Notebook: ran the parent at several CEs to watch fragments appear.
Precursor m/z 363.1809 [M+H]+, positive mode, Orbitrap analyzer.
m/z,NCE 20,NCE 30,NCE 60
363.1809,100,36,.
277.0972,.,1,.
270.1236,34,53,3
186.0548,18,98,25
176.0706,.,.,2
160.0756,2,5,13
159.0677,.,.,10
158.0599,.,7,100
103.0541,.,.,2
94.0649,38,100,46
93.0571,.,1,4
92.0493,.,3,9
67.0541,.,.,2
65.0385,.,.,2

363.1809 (C21H23N4O2+) rules the low-energy spectrum, and 158.0599 (C10H8NO+) rules the high-energy one.
Elemental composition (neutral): C21H22N4O2
Structure, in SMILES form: c1ccncc1CN1CCN(C(=O)c2ccnc3ccc(OC)cc23)CC1
